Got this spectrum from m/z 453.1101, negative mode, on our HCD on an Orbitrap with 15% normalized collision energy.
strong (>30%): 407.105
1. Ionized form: [M+HCOO]-
2. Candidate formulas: C19H22Cl2N4O2 (-0.2 ppm), C17H21ClN6O2S (-4.0 ppm), C25H16F4O (-4.5 ppm); 104 CHNOPSFCl formulas within 5 ppm
3. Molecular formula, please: C19H22Cl2N4O2
4. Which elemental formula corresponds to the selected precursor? C20H23Cl2N4O4-
5. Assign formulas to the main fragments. 407.105 C19H21Cl2N4O2-
6. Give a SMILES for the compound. CC(C)CC(CN(C)C(=O)c1ccncc1Cl)NC(=O)c1ccncc1Cl
